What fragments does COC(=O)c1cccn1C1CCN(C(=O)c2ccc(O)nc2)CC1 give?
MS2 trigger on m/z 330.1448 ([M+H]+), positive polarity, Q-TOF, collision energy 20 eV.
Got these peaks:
122.0242 (100, C6H4NO2+), 209.1290 (84, C11H17N2O2+), 298.1189 (64, C16H16N3O3+), 177.1029 (47, C10H13N2O+), 330.1446 (39, C17H20N3O4+), 205.0974 (10, C11H13N2O2+), 82.0656 (4, C5H8N+), 203.0817 (3, C11H11N2O2+)
CCS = 177.6
